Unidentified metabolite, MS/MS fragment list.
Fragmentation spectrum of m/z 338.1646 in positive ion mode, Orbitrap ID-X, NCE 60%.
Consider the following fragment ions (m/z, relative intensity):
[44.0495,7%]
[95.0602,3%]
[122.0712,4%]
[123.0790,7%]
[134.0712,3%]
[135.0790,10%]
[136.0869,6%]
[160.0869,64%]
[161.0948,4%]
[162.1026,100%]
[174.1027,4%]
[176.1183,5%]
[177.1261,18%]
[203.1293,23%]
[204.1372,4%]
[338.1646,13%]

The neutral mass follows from [M+H]+ as 338.1646 - 1.0073 = 337.1573 Da.
Of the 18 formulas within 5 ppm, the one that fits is C15H23N5O2S (+0.2 ppm, RDBE 7).
Fragment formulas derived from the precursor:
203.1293 C11H15N4+, loss of C4H9NO2S
177.1261 C10H15N3+, loss of C5H9N2O2S
162.1026 C9H12N3+, loss of C6H12N2O2S
160.0869 C9H10N3+, loss of C6H14N2O2S
135.0790 C7H9N3+, loss of C8H15N2O2S
Matched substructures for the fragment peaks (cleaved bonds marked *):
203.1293 *N1CC2CN(c3cc(C)ncn3)CC2C1
162.1026 *C1CN(c2cc(C)ncn2)CC1*
160.0869 *C1CN(c2cc(C)ncn2)CC1*
135.0790 *CN(C*)c1cc(C)ncn1
Structure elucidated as c1(N2CC3CN(S(=O)(=O)N4CCCC4)CC3C2)cc(C)ncn1; its formula is C15H23N5O2S.
